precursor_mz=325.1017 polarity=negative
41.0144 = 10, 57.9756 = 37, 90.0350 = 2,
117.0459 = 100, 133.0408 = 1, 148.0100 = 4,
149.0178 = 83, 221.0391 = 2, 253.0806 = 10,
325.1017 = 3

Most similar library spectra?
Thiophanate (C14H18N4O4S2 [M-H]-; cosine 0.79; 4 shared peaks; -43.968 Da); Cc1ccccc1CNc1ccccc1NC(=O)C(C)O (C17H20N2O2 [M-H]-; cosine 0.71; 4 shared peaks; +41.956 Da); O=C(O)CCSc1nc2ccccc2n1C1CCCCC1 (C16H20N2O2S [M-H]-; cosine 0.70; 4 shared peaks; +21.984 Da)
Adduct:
[M-H]-
State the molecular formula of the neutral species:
C18H18N2O2S
Main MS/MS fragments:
253.0806 C15H13N2S-, 149.0178 C7H5N2S-, 148.0100 C7H4N2S-, 117.0459 C7H5N2-
Translate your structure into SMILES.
C(Cc1ccccc1)Sc1nc2ccccc2n1CCC(=O)O
Which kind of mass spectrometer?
Orbitrap ID-X, MSn scans merged into one pseudo-MS2
Energy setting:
NCE 15/20/30/40/60 merged
